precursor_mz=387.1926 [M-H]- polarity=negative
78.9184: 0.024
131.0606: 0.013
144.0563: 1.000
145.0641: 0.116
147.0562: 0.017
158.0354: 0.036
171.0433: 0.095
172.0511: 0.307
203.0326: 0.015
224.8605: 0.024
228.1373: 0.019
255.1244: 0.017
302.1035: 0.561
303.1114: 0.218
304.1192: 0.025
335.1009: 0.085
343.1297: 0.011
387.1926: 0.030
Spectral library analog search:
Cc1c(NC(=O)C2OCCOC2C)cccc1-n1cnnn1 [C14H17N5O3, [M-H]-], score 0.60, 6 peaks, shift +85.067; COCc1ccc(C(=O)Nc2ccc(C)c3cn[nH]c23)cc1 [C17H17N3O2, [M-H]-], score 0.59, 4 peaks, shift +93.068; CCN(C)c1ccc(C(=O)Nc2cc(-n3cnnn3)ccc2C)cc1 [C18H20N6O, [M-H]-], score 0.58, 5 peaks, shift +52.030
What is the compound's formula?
C22H24N6O
Degree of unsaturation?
14
Give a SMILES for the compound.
c1c(C(=O)Nc2ccc3nc(CN4CCCC4C)[nH]c3c2)ccc2c1cnn2C
Which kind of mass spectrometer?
Orbitrap ID-X
CE:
NCE 60%
